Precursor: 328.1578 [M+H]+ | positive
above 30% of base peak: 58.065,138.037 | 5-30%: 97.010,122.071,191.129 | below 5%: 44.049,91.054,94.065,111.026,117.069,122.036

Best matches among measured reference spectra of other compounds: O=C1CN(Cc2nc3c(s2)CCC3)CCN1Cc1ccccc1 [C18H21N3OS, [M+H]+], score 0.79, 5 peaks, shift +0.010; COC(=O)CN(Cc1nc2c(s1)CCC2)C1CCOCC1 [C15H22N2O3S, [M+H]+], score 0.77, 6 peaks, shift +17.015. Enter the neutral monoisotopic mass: 327.1518. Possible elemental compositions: C19H22ClN3 (+0.9 ppm), C16H23ClFN3O (-2.6 ppm), C13H23F2NO6 (+3.6 ppm), C17H21N5S (-3.8 ppm), C17H26FNS2 (+4.4 ppm); 18 CHNOPSFCl formulas within 5 ppm. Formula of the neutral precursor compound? C17H21N5S. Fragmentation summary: 191.129 C10H15N4+; 138.037 C7H8NS+; 122.071 C6H8N3+; 91.054 C7H7+; 58.065 C3H8N+. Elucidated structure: c12nc(CN3CC4CN(c5ncccn5)CC4C3)sc1CCC2. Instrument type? Orbitrap ID-X. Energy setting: 60% (normalized).
